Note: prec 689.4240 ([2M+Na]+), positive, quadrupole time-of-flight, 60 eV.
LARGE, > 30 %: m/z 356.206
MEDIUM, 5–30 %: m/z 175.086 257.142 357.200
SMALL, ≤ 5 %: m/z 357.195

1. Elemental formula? C17H27N5O2
2. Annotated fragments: 356.206 C17H27N5NaO2+
3. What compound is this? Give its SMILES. CC1CN(C(=O)CN2CCC(c3nnc4n3CCC4)CC2)CCO1
